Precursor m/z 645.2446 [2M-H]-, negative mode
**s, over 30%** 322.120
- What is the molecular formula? C18H17N3O3
- Instrument: Bruker timsTOF Pro 2
- Which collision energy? 20 eV
- Collision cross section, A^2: 253.3
